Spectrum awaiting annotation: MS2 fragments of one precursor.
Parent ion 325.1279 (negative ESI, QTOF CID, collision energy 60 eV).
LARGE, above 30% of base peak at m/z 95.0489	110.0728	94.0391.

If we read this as [M-H]-, the neutral should be 325.1279 + 1.0073 = 326.1352 Da.
Accurate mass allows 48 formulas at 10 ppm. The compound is C15H17F3N4O (-0.8 ppm, 8 rings plus double bonds).
My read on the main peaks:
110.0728 C5H8N3-, loss of C10H8F3NO
94.0391 C4H4N3-, loss of C11H12F3NO
Substructure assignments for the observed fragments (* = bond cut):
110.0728 *n1cnnc1C(C)C
Our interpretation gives N-{2-[3-(propan-2-yl)-4H-1,2,4-triazol-4-yl]ethyl}-4-(trifluoromethyl)benzamide (C15H17F3N4O): C(CNC(=O)c1ccc(C(F)(F)F)cc1)n1cnnc1C(C)C
